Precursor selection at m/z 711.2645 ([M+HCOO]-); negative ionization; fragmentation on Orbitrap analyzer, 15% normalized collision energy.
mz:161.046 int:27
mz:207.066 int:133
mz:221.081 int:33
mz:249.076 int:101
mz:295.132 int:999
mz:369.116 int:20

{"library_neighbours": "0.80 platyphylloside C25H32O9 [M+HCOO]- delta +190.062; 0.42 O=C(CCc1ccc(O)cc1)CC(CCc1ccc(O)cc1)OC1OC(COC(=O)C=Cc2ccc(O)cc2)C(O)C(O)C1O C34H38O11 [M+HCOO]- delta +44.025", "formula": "C36H42O12", "precursor_ion": "C37H43O14-", "fragments": "295.132 C19H19O3-; 249.076 C13H13O5-; 207.066 C11H11O4-", "class": "Diarylheptanoids / Linear diarylheptanoids", "groups": "ester; ketone; phenol; alcohol; methoxy; glycoside; benzene ring", "smiles": "COc1ccc(C=CC(=O)OCC2OC(OC(CCc3ccc(O)cc3)CC(=O)CCc3ccc(O)cc3)C(O)C(O)C2O)cc1OC"}
